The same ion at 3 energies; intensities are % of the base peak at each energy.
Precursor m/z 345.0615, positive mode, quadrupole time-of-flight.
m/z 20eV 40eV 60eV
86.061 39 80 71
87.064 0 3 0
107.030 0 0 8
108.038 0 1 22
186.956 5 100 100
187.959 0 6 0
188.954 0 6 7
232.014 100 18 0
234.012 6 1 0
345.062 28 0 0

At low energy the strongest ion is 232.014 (C9H12BrFN+), but at high energy 186.956 (C7H5BrF+) outgrows it.
Fragmented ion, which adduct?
[M+H]+
Peak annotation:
232.014 C9H12BrFN+, 186.956 C7H5BrF+, 108.038 C7H5F+, 86.061 C4H8NO+
Predicted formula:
C14H18BrFN2O2
Please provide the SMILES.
CCN(Cc1cc(Br)ccc1F)C(=O)C1COCCN1
